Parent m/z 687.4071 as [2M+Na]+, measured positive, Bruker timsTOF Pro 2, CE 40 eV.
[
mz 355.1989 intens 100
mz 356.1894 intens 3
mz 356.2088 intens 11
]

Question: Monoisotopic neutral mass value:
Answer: 332.2100
Question: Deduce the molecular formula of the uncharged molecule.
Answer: C19H28N2O3
Question: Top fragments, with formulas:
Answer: 355.1989 C19H28N2NaO3+
